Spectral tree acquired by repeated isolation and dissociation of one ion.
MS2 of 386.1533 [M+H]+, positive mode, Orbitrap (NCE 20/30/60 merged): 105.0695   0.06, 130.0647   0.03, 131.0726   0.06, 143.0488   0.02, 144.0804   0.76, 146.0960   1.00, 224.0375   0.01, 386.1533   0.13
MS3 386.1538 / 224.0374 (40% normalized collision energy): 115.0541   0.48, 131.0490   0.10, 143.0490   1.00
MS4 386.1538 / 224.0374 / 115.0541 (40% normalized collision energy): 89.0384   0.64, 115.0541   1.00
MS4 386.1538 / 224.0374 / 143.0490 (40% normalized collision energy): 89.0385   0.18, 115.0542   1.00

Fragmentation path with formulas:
C20H24N3O3S+, minus C10H14N2 gives C10H10NO3S+, minus CH3NO3S gives C9H7+
C20H24N3O3S+, minus C10H14N2 gives C10H10NO3S+, minus H3NO2S gives C10H7O+
- Which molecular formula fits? C20H23N3O3S
- SMILES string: CN1Cc2ccccc2C(NC(=O)c2cc3c(c(S(N)(=O)=O)c2)CCC3)C1
